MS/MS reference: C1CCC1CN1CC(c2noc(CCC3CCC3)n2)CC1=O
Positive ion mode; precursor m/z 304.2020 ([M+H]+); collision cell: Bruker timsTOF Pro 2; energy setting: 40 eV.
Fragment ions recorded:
strong (>30%): 126.067 84.056
medium (5-30%): 84.045 98.072 194.129 109.040 176.119 138.067 99.056 81.045
weak (<5%): 110.036
Ion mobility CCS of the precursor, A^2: 181.9
